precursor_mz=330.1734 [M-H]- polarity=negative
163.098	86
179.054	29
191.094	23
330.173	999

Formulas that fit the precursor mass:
C17H22FN5O (-0.5 ppm), C14H28F3NO2S (+4.2 ppm), C12H25N7O2S (+4.9 ppm); 13 CHNOPSFCl formulas within 5 ppm
MolecularFormula:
C17H22FN5O
The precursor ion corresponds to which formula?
C17H21FN5O-
For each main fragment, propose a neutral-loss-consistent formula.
163.098 C8H11N4-
Propose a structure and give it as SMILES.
Cc1nc(C2CCN(CC(=O)NCc3ccc(C)c(F)c3)C2)n[nH]1
Instrument:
Orbitrap ID-X
Energy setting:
NCE 20
